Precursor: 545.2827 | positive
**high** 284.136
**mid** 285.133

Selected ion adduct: [2M+Na]+
Neutral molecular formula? C14H19N3O2
Which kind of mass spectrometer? Bruker timsTOF Pro 2
CE: 20 eV
CCS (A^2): 226.6
